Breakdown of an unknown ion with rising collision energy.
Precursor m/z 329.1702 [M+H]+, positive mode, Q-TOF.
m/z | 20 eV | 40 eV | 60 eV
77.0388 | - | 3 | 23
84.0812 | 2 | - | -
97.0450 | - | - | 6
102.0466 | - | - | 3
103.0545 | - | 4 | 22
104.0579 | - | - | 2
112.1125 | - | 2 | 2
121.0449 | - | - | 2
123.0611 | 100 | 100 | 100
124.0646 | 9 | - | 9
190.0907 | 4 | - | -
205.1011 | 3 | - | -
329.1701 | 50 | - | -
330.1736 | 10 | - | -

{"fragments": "123.0611 C8H8F+; 103.0545 C8H7+; 77.0388 C6H5+", "formula": "C16H25FN2O2S", "smiles": "CS(=O)(=O)N1CCC(NCc2ccc(F)c(C)c2)C(CC)C1"}
